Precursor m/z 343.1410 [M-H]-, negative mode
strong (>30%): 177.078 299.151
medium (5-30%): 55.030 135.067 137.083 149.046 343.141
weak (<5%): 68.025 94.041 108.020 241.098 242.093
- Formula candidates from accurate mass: C15H22F2N4OS (+0.1 ppm), C15H28ClF2O2P (-0.2 ppm), C17H20N4O4 (-0.5 ppm), C16H24O8 (+3.4 ppm); 31 CHNOPSFCl formulas within 5 ppm
- Formula: C17H20N4O4
- In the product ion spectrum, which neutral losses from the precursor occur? CO2 (carbon dioxide) to 299.151
- Notes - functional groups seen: carboxylic acid, amide, methoxy, benzene ring, pyrrolidine
- Compound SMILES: COc1cc(C)c(C(=O)N2CCCC2c2nncn2C)cc1C(=O)O
- Which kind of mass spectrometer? Orbitrap ID-X
- Energy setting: stepped or merged NCE 15/20/30/60
